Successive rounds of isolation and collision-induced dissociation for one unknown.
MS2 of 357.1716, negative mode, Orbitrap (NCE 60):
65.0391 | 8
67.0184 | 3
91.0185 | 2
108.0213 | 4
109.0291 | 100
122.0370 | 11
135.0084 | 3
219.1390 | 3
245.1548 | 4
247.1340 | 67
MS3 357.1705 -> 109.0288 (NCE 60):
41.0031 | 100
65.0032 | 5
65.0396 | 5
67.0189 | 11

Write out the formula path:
C21H25O5- -(C15H20O3)-> C6H5O2-
{"adduct": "[M-H]-", "formula": "C21H26O5", "class": "Organic oxygen compounds > Organooxygen compounds", "np_class": "Polyketides > Aromatic polyketides > Catechols with side chains", "smiles": "O=C(CCCCCCCCc1ccc(O)c(O)c1)c1c(O)cccc1O", "name": "Malabaricone C"}
